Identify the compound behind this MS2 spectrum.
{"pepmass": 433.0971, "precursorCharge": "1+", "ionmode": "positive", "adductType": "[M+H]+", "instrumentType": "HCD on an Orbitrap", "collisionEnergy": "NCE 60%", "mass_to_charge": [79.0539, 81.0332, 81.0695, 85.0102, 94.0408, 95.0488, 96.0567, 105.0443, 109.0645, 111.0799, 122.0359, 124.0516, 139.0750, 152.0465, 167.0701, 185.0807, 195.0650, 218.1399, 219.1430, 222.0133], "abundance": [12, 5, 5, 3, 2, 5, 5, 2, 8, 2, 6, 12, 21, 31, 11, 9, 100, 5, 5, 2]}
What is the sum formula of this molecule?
C21H21ClN2O4S
Can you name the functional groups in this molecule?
amide; methoxy; benzene ring; thiazole; aryl chloride
Give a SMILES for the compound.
COc1cc(C(=O)NCCc2csc(-c3ccc(Cl)cc3)n2)cc(OC)c1OC
